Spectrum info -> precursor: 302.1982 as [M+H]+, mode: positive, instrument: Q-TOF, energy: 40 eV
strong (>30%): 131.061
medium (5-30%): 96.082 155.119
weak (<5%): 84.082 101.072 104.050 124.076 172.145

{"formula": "C16H23N5O", "smiles": "CNC(=O)CN1CCC(NCc2ccc3[nH]cnc3c2)CC1", "name": "2-(4-{[(1H-1,3-benzodiazol-5-yl)methyl]amino}piperidin-1-yl)-N-methylacetamide"}
